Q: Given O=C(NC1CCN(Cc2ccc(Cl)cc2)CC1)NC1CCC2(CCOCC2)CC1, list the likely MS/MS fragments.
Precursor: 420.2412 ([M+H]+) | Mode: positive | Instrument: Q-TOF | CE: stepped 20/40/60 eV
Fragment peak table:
420.2423 68 C23H35ClN3O2+
251.0951 18 C13H16ClN2O+
225.1158 12 C12H18ClN2+
208.0893 42 C12H15ClN+
125.0158 100 C7H6Cl+
